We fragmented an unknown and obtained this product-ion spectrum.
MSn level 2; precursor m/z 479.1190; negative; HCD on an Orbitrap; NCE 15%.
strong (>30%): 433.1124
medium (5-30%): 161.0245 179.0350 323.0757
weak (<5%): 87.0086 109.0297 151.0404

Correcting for [M+HCOO]-, the parent compound comes out at 479.1190 - 44.9982 = 434.1208 Da.
At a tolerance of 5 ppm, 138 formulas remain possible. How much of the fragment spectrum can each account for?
C19H24F2O7S -0.7 ppm, 100%
C15H15FN10O5 -0.7 ppm, 100%
C21H22O10 -1.2 ppm, 100%
Fragment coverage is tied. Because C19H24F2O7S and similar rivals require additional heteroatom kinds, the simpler C21H22O10 is chosen (-1.2 ppm; RDBE 11).
Observed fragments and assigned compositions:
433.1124 C21H21O10-, loss of formic acid from the adduct (CH2O2)
323.0757 C15H15O8-, loss of C7H8O4
179.0350 C9H7O4-, loss of C13H16O8
161.0245 C9H5O3-, loss of C13H18O9
Pieces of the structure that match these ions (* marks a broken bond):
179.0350 *OC(=O)C=CC1(O)C=CC(=O)C=C1
161.0245 *C(=O)C=CC1(O)C=CC(=O)C=C1
Associated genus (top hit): Grevillea
Solution: Robustaside D (C21H22O10), SMILES O=C1C=CC(O)(C=CC(=O)OCC2OC(Oc3ccc(O)cc3)C(O)C(O)C2O)C=C1.
